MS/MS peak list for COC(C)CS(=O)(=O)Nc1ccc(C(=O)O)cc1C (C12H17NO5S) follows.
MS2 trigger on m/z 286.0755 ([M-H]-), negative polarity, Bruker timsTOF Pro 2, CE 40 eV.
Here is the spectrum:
- intense: 149.048 [C8H7NO2-] 106.066 [C7H8N-]
- moderate: 105.001 [C3H5O2S-] 254.050 [C11H12NO4S-]
- faint: 210.059 [C10H12NO2S-] 104.050 [C7H6N-] 105.057
